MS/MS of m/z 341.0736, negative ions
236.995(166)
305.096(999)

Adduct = [M+Cl]-
Candidate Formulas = C15H18N2O3S (+1.3 ppm), C12H22ClF3OS (+3.3 ppm), C10H13F3N6O2 (-3.3 ppm), C12H16F2N2O5 (+4.8 ppm); 28 CHNOPSFCl formulas within 5 ppm
Formula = C15H18N2O3S
Precursor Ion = C15H18ClN2O3S-
Fragments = 305.096 C15H17N2O3S-
Smiles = CS(=O)(=O)C1CCCN(C(=O)c2ccc3cc[nH]c3c2)C1
Instrument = Orbitrap ID-X
Collision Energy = NCE 20%
